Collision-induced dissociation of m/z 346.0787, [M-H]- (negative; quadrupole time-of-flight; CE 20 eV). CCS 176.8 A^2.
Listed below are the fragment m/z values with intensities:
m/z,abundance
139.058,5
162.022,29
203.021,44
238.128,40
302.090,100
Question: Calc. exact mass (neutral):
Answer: 347.0861
Question: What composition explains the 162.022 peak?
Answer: C5H8NO3S-
Question: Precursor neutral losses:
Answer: CO2 (carbon dioxide) to 302.090
Question: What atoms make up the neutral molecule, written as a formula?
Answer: C14H21NO5S2
Question: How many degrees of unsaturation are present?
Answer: 5
Question: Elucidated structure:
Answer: CC(C)(C)c1sc(C(=O)O)cc1S(=O)(=O)N1CCCC1CO
